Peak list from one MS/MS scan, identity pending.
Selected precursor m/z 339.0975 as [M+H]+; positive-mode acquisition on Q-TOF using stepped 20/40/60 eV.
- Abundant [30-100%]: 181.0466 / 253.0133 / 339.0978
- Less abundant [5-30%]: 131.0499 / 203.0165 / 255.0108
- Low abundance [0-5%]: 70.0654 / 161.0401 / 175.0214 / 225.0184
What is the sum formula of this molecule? C16H16F2N2O2S. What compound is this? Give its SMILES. O=C(NC1CCNC1)c1ccc(-c2ccc(OC(F)F)cc2)s1.
